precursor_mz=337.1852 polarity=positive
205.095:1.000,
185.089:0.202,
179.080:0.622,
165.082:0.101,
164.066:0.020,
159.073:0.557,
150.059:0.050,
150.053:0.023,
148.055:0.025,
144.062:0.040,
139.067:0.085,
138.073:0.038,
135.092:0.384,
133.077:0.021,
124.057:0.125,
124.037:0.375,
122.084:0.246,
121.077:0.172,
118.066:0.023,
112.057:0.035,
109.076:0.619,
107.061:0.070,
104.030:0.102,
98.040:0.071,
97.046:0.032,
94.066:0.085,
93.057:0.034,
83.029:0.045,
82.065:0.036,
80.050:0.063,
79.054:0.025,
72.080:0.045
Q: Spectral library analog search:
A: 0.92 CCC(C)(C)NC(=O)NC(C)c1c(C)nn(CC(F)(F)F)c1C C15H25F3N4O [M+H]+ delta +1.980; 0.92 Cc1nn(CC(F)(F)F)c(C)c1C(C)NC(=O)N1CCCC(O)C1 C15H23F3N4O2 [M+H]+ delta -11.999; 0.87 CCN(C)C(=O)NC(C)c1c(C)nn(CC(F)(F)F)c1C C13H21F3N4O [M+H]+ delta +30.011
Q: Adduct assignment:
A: [M+H]+
Q: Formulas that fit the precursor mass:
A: C15H28O8 (-1.5 ppm), C14H23F3N4O2 (+1.8 ppm), C12H28N6OS2 (+3.9 ppm), C16H26F2O5 (+9.2 ppm), C17H20N8 (-9.4 ppm); 31 CHNOPSFCl formulas within 10 ppm
Q: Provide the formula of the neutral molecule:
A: C14H23F3N4O2
Q: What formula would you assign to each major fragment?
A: 205.095 C9H12F3N2+; 185.089 C9H11F2N2+; 179.080 C7H10F3N2+; 165.082 C9H10FN2+; 159.073 C7H9F2N2+; 139.067 C7H8FN2+; 122.084 C7H10N2+; 109.076 C6H9N2+
Q: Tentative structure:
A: Cc1nn(CC(F)(F)F)c(C)c1C(C)NC(=O)NCC(C)(C)O
Q: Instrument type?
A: Bruker timsTOF Pro 2
Q: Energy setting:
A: 60 eV
Q: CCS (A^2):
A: 168.3
